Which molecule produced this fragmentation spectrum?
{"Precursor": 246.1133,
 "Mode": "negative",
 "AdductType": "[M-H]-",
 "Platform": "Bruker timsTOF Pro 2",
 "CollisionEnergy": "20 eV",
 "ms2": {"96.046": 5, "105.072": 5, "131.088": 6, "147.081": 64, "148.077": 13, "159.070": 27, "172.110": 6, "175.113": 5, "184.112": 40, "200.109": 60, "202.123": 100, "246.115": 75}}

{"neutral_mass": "247.1208", "fragments": "202.123 C13H16NO-, 200.109 C13H14NO-, 184.112 C13H14N-, 159.070 C10H9NO-, 148.077 C9H10NO-, 147.081 C10H11O-, 105.072 C8H9-, 96.046 C5H6NO-", "neutral_losses": "CO2 (carbon dioxide) to 202.123; CH2O2 (formic acid (or H2O + CO)) to 200.109", "formula": "C14H17NO3", "rdbe": "7", "smiles": "C=CCN(CC(=O)O)C(=O)c1cc(C)cc(C)c1"}
